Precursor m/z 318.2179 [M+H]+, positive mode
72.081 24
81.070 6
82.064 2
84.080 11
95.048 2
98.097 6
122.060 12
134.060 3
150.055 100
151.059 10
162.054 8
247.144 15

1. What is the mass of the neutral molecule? 317.2103
2. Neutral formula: C18H27N3O2
3. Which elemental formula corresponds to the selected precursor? C18H28N3O2+
4. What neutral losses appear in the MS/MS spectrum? C4H9N (pyrrolidine) to 247.144
5. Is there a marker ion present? 84.080 = tetrahydropyridinium (piperidine type)
6. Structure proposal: COc1cc(CC(=O)N2CCC(C)(N3CCCC3)CC2)ccn1
7. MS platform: Bruker timsTOF Pro 2
8. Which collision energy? 40 eV
9. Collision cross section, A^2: 168.5
